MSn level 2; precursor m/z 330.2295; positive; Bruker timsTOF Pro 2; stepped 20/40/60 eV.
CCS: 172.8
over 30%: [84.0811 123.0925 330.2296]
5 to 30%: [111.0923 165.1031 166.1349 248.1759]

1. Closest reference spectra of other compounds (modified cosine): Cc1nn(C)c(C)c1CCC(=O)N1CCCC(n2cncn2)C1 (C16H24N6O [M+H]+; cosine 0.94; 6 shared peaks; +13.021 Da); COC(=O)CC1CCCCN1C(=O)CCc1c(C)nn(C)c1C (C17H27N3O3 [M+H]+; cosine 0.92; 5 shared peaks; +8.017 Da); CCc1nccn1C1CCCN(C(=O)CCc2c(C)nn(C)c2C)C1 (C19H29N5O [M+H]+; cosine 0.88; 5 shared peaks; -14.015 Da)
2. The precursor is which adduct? [M+H]+
3. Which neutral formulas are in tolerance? C18H27N5O (+2.0 ppm), C17H32ClN3O (-3.5 ppm), C12H29F2N5O3 (-4.9 ppm); 10 CHNOPSFCl formulas within 10 ppm
4. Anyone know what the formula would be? C18H27N5O
5. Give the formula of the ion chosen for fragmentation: C18H28N5O+
6. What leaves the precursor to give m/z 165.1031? C9H15N3
7. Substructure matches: amide; piperidine; pyrazole
8. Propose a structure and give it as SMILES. Cc1cnn(C2CCCN(C(=O)CCc3c(C)nn(C)c3C)C2)c1
